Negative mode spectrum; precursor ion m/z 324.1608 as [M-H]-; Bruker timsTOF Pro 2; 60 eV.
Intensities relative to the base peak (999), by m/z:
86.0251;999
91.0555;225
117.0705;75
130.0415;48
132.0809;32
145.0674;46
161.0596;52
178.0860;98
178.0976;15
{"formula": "C20H23NO3", "smiles": "c1cccc(CC(C)(NC(=O)Cc2ccc(CC)cc2)C(=O)O)c1"}
